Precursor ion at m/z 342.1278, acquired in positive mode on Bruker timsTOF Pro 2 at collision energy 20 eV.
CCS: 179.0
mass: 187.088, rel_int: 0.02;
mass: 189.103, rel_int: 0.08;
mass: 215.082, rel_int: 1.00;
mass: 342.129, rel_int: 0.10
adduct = [M+H]+
neutral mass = 341.1198
formula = C18H19N3O2S
fragments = 215.082 C12H11N2O2+; 189.103 C11H13N2O+
smiles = COc1ccccc1-c1nn(C)cc1C(=O)NCCc1cccs1
name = 3-(2-methoxyphenyl)-1-methyl-N-[2-(thiophen-2-yl)ethyl]-1H-pyrazole-4-carboxamide
